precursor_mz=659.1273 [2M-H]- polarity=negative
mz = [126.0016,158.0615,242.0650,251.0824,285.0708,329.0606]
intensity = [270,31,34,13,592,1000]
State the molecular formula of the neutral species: C16H14N2O4S. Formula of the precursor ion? C32H27N4O8S2-. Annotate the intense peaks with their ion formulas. 242.0650 C14H12NOS-, 158.0615 C10H8NO-, 126.0016 C5H4NOS-. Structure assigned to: 2-(5-carbamoylthiophene-2-carbonyl)-1,2,3,4-tetrahydroisoquinoline-3-carboxylic acid. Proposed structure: NC(=O)c1ccc(C(=O)N2Cc3ccccc3CC2C(=O)O)s1. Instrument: Bruker timsTOF Pro 2. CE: stepped 20/40/60 eV. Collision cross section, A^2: 239.3.
